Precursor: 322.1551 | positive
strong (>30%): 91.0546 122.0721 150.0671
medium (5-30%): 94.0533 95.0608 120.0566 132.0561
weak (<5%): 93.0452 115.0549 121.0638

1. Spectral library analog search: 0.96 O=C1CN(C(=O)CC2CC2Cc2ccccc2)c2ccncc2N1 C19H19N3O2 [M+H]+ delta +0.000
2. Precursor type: [M+H]+
3. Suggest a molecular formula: C19H19N3O2
4. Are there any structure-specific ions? 91.0546 = benzyl/tropylium
5. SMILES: O=C1CN(C(=O)CC2CC(c3ccccc3)C2)c2ccncc2N1
6. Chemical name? 1-[2-(3-phenylcyclobutyl)acetyl]-1H,2H,3H,4H-pyrido[3,4-b]pyrazin-3-one
7. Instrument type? Bruker timsTOF Pro 2
8. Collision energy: 60 eV
9. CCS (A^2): 182.2
